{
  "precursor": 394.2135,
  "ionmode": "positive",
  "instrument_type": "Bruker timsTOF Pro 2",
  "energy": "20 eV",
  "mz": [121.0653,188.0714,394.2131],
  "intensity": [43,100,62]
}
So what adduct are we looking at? [M+H]+. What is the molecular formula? C23H27N3O3. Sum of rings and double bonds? 12. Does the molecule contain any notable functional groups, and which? amide; lactam; methoxy; tertiary amine; benzene ring; piperazine. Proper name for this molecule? 1-(2-{4-[(4-methoxyphenyl)methyl]piperazine-1-carbonyl}phenyl)pyrrolidin-2-one. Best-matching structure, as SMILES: COc1ccc(CN2CCN(C(=O)c3ccccc3N3CCCC3=O)CC2)cc1.
